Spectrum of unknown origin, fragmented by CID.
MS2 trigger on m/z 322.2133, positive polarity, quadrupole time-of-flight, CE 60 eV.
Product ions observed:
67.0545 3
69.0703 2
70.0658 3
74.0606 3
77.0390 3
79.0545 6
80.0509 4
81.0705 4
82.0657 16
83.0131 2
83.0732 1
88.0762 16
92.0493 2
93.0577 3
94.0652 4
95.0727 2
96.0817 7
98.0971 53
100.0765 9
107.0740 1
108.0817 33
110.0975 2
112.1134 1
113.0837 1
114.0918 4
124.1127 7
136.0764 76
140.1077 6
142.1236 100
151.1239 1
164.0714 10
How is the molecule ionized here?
[M+H]+
Elemental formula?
C17H27N3O3
Elucidated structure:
Cc1nc(CC2CC2)oc1C(=O)NCC1CCN(CCO)CC1
